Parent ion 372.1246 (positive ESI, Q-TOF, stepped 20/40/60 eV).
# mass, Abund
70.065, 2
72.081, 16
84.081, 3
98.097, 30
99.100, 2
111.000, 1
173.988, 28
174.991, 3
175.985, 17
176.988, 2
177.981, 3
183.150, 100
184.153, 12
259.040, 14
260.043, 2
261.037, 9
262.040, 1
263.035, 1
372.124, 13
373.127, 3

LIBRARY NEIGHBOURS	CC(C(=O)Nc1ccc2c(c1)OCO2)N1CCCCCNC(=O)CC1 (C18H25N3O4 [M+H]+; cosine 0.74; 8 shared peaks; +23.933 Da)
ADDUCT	[M+H]+
CANDIDATE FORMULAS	C17H23Cl2N3O2 (+1.6 ppm), C15H19ClF5N3 (-3.9 ppm), C23H18ClN3 (-4.3 ppm), C13H23F2N3O3S2 (+6.6 ppm), C9H19F5N5O3P (+7.4 ppm); 105 CHNOPSFCl formulas within 10 ppm
FORMULA	C17H23Cl2N3O2
PRECURSOR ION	C17H24Cl2N3O2+
FRAGMENTS	259.040 C11H13Cl2N2O+; 183.150 C10H19N2O+; 173.988 C7H6Cl2N+; 98.097 C6H12N+; 72.081 C4H10N+
DIAGNOSTIC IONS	84.081 = tetrahydropyridinium (piperidine type)
SMILES	CCN(CC(=O)Nc1cc(Cl)ccc1Cl)CC(=O)N1CCCCC1
